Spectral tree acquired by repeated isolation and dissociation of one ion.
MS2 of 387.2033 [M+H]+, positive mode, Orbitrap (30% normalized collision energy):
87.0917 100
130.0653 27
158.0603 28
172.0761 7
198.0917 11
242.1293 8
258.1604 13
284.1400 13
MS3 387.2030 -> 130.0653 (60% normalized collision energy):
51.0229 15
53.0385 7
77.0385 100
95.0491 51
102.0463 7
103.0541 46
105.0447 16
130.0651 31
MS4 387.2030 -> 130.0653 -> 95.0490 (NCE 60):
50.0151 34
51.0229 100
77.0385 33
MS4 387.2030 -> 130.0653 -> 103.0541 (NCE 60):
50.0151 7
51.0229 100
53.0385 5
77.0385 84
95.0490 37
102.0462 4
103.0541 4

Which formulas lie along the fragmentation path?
C20H27N4O4+ -(C11H19N3O4)-> C9H8N+ -(CHN)-> C8H7+
- From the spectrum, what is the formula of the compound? C20H26N4O4
- Predicted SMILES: COC(=O)C(C)NC(=O)N1CCN(C(=O)CCc2c[nH]c3ccccc23)CC1
